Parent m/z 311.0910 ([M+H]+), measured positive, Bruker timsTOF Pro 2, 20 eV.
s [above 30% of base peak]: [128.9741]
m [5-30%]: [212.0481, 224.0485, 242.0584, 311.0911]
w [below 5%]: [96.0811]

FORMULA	C13H15ClN4O3
SMILES	O=C(c1ccoc1Cl)N1CCCC(O)(Cn2ccnn2)C1
NAME	1-(2-chlorofuran-3-carbonyl)-3-[(1H-1,2,3-triazol-1-yl)methyl]piperidin-3-ol
